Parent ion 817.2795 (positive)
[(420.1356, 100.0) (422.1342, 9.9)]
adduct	[2M+Na]+
formula	C21H23N3O3S
precursor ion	C42H46N6NaO6S2+
instrument	Bruker timsTOF Pro 2
collision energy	20 eV
ccs	265.1
